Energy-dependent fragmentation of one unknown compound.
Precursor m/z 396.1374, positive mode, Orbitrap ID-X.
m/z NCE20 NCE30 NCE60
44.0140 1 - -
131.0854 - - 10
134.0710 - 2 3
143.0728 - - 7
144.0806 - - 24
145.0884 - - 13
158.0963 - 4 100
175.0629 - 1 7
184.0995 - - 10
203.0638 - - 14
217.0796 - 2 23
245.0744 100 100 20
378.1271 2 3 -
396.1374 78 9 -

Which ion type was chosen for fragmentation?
[M+H]+
Major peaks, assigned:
245.0744 C13H13N2OS+; 217.0796 C12H13N2S+; 203.0638 C11H11N2S+
Deduce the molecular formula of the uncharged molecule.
C21H21N3O3S
What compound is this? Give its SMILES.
Cc1cccc(-n2ccnc2SCC(=O)Nc2ccc3c(c2)OCCO3)c1C
